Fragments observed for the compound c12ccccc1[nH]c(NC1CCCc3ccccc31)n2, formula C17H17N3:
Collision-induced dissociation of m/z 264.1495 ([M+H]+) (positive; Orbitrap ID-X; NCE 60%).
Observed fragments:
{"peaks": [[134.0713,1000,"C7H8N3+"],[131.0856,816,"C10H11+"],[129.0700,69,"C10H9+"],[116.0620,48,"C9H8+"],[92.0494,75],[91.0541,404,"C7H7+"]]}
